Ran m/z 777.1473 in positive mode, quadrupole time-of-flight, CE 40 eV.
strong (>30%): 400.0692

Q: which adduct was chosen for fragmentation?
[2M+Na]+
Q: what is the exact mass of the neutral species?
377.0787
Provide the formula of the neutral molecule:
C18H11F4N3O2
